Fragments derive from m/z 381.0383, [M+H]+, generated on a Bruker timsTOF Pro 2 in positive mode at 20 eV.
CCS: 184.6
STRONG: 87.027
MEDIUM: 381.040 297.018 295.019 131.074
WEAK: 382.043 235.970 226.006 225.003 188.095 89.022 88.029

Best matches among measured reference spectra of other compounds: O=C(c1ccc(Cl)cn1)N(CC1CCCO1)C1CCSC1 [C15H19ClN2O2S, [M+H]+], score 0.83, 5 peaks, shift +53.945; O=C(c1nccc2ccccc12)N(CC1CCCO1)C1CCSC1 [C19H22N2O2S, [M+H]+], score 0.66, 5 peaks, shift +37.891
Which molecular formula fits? C15H17BrN4OS
Assign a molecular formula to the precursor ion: C15H18BrN4OS+
Give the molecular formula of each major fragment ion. 295.019 C11H12BrN4O+, 87.027 C4H7S+
Which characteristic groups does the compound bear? amide, thioether, benzene ring, aryl bromide
Top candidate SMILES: Cc1c(C(=O)N(C)C2CCSC2)nnn1-c1cccc(Br)c1
